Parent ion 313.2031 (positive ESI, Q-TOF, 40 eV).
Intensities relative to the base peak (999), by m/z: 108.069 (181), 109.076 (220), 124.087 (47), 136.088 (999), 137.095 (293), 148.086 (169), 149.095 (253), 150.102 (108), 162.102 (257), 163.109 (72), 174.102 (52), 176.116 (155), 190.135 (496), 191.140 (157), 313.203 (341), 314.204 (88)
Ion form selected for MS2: [M+H]+. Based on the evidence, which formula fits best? C18H24N4O. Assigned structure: Cc1nc(C)cc(N2CCC(Nc3cccc(OC)c3)CC2)n1.
